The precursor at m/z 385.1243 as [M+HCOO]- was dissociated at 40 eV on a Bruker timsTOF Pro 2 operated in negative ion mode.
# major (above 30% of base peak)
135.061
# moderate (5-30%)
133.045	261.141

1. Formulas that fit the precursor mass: C16H21FN2O3S (+1.2 ppm), C16H19ClF2N4 (-1.6 ppm), C10H22FN6O2PS (+4.2 ppm), C11H21F5N2O2S (+5.0 ppm), C14H25ClO7 (-8.2 ppm); 68 CHNOPSFCl formulas within 10 ppm
2. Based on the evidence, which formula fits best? C16H21FN2O3S
3. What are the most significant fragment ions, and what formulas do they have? 261.141 C15H18FN2O-, 135.061 C9H8F-, 133.045 C9H6F-
4. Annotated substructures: amide, sulfonamide, benzene ring, piperidine, aryl fluoride
5. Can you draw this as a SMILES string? C1C(NC(=O)CC=Cc2cccc(F)c2)CCCN1S(C)(=O)=O
